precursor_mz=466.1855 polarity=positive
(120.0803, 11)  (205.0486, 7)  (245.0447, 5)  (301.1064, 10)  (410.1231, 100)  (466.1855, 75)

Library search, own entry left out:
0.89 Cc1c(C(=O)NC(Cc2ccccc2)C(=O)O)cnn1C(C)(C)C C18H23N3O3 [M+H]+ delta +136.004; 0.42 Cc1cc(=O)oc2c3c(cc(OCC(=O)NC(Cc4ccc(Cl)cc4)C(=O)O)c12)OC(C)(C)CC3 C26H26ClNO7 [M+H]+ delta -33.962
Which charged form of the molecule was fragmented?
[M+H]+
Proposed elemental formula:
C26H27NO7
Which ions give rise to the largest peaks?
410.1231 C22H20NO7+; 301.1064 C17H17O5+; 245.0447 C13H9O5+; 205.0486 C11H9O4+; 120.0803 C8H10N+
Predicted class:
Organic acids and derivatives / Carboxylic acids and derivatives
Please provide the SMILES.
Cc1cc(=O)oc2c3c(cc(OCC(=O)NC(Cc4ccccc4)C(=O)O)c12)OC(C)(C)CC3
MS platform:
Orbitrap ID-X
Which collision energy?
NCE 20
